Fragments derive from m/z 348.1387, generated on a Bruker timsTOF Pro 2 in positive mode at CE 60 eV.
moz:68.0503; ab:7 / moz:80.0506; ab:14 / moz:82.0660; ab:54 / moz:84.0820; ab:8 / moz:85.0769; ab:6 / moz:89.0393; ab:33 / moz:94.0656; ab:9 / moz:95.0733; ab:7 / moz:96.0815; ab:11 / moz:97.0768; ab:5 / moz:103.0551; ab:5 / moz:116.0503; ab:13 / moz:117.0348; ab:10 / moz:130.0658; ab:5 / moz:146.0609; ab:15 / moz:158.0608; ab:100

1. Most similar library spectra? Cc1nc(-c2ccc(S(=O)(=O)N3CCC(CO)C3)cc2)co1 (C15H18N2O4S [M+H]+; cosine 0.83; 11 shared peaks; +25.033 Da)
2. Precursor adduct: [M+H]+
3. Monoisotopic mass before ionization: 347.1304
4. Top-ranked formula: C17H21N3O3S
5. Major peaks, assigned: 158.0608 C10H8NO+, 146.0609 C9H8NO+, 82.0660 C5H8N+
6. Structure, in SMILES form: Cc1nc(-c2ccc(S(=O)(=O)N3C4CCC3CN(C)C4)cc2)co1
